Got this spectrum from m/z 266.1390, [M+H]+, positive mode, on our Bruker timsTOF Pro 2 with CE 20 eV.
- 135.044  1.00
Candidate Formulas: C14H19NO4 (+1.2 ppm), C7H19N7O2S (-1.4 ppm), C12H16FN5O (-8.2 ppm); 12 CHNOPSFCl formulas within 10 ppm
Formula: C14H19NO4
Fragments: 135.044 C8H7O2+
Smiles: COc1ccc(C(=O)NC(C(=O)O)C(C)(C)C)cc1
